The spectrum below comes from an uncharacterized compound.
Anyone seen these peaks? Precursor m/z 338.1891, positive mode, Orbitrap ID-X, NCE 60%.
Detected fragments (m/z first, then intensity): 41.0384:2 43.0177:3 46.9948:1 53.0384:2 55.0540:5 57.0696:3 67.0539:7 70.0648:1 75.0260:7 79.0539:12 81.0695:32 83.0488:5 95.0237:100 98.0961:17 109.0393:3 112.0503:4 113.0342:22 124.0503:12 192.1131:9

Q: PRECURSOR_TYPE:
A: [M+H]+
Q: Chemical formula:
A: C17H27N3O2S
Q: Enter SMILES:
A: n1c(C(=O)N2CCCCC(SCC)C2)ccn1C1CCOCC1
